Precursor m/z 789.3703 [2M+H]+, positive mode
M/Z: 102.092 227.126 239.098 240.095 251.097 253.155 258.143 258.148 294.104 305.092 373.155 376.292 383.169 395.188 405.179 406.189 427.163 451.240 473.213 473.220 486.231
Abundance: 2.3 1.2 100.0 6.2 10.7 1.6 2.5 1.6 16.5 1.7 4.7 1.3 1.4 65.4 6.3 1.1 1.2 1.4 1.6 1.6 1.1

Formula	C22H23FN4O2
Rdbe	13
Smiles	O=C(NCc1cn(-c2ccccc2)nc1-c1ccc(F)cc1)NC1CCCOC1
Instrument	Bruker timsTOF Pro 2
Collision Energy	40 eV
Ccs	276.0
